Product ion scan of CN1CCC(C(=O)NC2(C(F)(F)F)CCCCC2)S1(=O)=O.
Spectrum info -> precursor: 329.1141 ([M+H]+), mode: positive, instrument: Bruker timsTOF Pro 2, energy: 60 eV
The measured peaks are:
- abundant (above 30% of base peak): 70.066 [C4H8N+], 82.066 [C5H8N+], 91.055, 98.060 [C5H8NO+], 99.092, 109.045, 111.061 [C7H8F+], 131.067 [C7H9F2+]
